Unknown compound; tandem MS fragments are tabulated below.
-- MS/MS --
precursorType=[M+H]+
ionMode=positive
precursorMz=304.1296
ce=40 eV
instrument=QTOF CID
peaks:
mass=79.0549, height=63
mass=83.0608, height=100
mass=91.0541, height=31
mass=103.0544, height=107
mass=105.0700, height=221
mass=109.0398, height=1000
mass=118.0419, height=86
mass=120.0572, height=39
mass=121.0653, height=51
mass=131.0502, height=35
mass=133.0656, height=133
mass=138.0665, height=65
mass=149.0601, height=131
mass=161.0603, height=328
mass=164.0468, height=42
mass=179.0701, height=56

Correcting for [M+H]+, the parent compound comes out at 304.1296 - 1.0073 = 303.1223 Da.
The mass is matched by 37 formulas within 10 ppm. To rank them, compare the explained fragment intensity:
C15H17N3O4 +1.4 ppm, 100%
C13H19F2N3OS +2.1 ppm, 100%
C9H18N7O3P +4.8 ppm, 100%
C13H16F3N3O2 +9.4 ppm, 100%
C15H18ClN5 -9.1 ppm, 96%
Tied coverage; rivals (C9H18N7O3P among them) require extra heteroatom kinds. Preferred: C15H17N3O4, +1.4 ppm, RDBE 9.
Fragment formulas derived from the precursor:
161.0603 C10H9O2+, loss of C5H9N3O2
149.0601 C9H9O2+, loss of C6H9N3O2
138.0665 C6H8N3O+, loss of C9H10O3
133.0656 C9H9O+, loss of C6H9N3O3
118.0419 C6H4N3+, loss of C9H14O4
109.0398 C5H5N2O+, loss of C10H13NO3
105.0700 C8H9+, loss of C7H9N3O4
103.0544 C8H7+, loss of C7H11N3O4
83.0608 C4H7N2+, loss of C11H11NO4
Taken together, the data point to COc1cc(C(=O)O)ccc1CCNC(=O)c1ccnn1C (C15H17N3O4).
